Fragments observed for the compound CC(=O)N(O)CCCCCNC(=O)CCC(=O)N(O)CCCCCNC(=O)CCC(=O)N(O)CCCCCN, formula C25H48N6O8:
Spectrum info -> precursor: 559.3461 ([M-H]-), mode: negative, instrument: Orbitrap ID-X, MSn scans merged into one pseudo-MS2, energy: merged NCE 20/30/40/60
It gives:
above 30% of base peak: 317.2176, 199.1082, 181.0979, 98.0246, 59.0136, 41.9984
5-30%: 241.1183, 163.0875
